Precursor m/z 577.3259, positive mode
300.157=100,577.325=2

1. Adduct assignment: [2M+Na]+
2. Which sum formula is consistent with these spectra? C16H23NO3
3. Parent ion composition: C32H46N2NaO6+
4. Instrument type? Bruker timsTOF Pro 2
5. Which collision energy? 20 eV
6. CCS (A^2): 241.0
